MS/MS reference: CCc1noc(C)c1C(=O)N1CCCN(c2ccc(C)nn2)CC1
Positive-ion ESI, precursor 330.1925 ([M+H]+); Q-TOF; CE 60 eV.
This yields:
strong (>30%): 68.0129 96.0446 122.0715
medium (5-30%): 150.1029 138.0564 95.0604 136.0867 110.0709
